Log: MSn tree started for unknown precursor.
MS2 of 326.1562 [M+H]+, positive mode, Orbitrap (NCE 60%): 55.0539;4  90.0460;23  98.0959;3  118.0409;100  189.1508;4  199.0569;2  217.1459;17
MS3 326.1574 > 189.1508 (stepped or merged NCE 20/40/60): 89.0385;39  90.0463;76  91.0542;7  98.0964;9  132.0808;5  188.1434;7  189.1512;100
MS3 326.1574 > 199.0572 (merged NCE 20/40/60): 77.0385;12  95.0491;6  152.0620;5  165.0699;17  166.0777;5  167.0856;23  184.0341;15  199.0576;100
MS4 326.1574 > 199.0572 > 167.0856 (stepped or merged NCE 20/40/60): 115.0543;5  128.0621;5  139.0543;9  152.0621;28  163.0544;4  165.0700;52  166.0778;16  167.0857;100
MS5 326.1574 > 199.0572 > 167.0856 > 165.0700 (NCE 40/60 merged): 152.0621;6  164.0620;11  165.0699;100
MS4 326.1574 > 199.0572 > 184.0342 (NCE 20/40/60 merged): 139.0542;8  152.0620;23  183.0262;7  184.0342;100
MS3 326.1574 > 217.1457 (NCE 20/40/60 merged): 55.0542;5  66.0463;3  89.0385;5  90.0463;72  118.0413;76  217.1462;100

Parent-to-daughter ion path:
C20H24NOS+ -(C7H5OS)-> C13H19N+
C20H24NOS+ -(C7H13NO)-> C13H11S+ -(S)-> C13H11+ -(H2)-> C13H9+
C20H24NOS+ -(C7H13NO)-> C13H11S+ -(CH3)-> C12H8S+
C20H24NOS+ -(C6H5S)-> C14H19NO+
{"formula": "C20H23NOS", "smiles": "O=C(c1ccc(CSc2ccccc2)cc1)N1CCCCCC1"}
